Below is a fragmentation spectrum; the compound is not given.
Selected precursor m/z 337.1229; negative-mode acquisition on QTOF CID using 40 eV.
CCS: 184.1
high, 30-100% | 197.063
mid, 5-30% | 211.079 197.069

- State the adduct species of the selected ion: [M-H]-
- Key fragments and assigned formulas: 211.079 C11H15O2S-; 197.063 C10H13O2S-
- What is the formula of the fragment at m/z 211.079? C11H15O2S-
- Proposed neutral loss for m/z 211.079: C5H6N2O2
- What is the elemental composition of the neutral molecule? C16H22N2O4S
- Rings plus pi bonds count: 7
- Which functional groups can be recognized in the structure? amide, lactam, sulfone, benzene ring, piperazine
- Report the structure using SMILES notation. C1CN(C(=O)CS(=O)(=O)c2ccc(C(C)(C)C)cc2)CC(=O)N1
